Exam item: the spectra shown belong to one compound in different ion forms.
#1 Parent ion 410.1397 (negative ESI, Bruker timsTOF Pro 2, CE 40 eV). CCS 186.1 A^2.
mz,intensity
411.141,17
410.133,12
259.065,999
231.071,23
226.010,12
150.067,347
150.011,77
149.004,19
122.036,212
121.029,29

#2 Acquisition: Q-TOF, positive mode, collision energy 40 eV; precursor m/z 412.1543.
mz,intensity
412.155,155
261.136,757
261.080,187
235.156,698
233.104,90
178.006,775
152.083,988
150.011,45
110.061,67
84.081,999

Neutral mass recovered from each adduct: 411.1470 from 410.1397 as [M-H]-; 411.1470 from 412.1543 as [M+H]+.
Which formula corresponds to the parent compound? C21H22ClN5O2
Major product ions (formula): from the [M-H]- precursor, 259.065 C14H12ClN2O-, 150.067 C7H8N3O-, 150.011 C8H5ClN-, 122.036 C5H4N3O-
Can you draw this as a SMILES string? C1CCN1c1cnn(C2CCCN(C(=O)c3cc4ccc(Cl)cc4[nH]3)C2)c(=O)c1
